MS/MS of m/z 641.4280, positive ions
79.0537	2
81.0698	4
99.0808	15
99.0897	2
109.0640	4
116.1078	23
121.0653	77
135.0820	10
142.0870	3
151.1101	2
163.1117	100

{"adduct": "[2M+H]+", "neutral_mass": "320.2100", "formula": "C18H28N2O3", "fragments": "163.1117 C11H15O+; 135.0820 C9H11O+; 121.0653 C8H9O+; 116.1078 C6H14NO+; 109.0640 C7H9O+; 99.0808 C6H11O+; 81.0698 C6H9+", "rdbe": "6", "smiles": "CCCOc1ccc(CNC(=O)NC2CCCOCC2)c(C)c1", "instrument": "Bruker timsTOF Pro 2", "collision_energy": "60 eV", "ccs": "265.8"}
